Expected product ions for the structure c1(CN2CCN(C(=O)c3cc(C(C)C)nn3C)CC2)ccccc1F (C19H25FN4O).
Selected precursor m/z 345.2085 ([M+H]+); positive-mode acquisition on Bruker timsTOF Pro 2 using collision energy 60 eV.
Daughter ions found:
> 30 % at m/z 109.045 [C7H6F+]	151.087 [C8H11N2O+].
5–30 % at m/z 81.045 [C4H5N2+]	83.030	108.069 [C6H8N2+]	136.064 [C7H8N2O+].
